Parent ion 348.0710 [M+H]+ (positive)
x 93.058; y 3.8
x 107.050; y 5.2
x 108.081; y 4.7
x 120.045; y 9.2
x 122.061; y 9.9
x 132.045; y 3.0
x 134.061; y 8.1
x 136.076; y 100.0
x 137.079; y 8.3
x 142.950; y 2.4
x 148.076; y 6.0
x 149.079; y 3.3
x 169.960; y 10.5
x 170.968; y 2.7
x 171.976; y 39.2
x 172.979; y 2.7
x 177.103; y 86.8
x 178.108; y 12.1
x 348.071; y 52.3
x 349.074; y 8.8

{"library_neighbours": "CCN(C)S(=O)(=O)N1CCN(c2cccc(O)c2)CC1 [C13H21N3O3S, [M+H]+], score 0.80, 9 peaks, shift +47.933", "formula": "C16H18BrN3O", "fragments": "177.103 C10H13N2O+, 171.976 C6H7BrN+, 136.076 C8H10NO+", "groups": "phenol; tertiary amine; aniline nitrogen; benzene ring; pyridine; piperazine; aryl bromide", "smiles": "Oc1ccccc1N1CCN(Cc2cncc(Br)c2)CC1", "instrument": "Bruker timsTOF Pro 2", "collision_energy": "stepped 20/40/60 eV", "ccs": "179.8"}
